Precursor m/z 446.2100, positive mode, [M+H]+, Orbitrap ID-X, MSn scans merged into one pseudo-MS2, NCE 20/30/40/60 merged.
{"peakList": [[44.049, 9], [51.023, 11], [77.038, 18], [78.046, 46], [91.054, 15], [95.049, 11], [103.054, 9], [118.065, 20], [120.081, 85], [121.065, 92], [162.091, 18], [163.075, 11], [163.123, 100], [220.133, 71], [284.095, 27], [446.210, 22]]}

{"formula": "C23H31N3O4S", "precursor_ion": "C23H32N3O4S+", "fragments": "220.133 C13H18NO2+; 163.123 C10H15N2+; 121.065 C8H9O+; 120.081 C8H10N+; 78.046 C6H6+", "diagnostic_ions": "121.065 = methoxybenzyl, 91.054 = benzyl/tropylium, 77.038 = phenyl", "rdbe": "10", "smiles": "COc1ccc(CCC(=O)NCCCS(=O)(=O)N2CCN(c3ccccc3)CC2)cc1"}
